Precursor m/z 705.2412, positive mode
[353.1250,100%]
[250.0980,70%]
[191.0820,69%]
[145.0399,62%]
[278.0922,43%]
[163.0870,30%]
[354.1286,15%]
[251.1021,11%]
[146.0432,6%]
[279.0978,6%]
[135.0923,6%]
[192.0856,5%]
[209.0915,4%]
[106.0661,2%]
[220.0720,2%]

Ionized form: [2M+H]+
What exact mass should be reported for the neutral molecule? 352.1172
Write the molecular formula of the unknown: C18H16N4O4
Substructure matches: carboxylic acid, amide, benzene ring, pyrazole
Q: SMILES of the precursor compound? O=C(O)CNC(=O)Cc1ccc(NC(=O)c2n[nH]c3ccccc23)cc1
Identify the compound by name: 2-{2-[4-(1H-indazole-3-amido)phenyl]acetamido}acetic acid
MS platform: Bruker timsTOF Pro 2
Collision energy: 40 eV
Collision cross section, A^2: 265.2
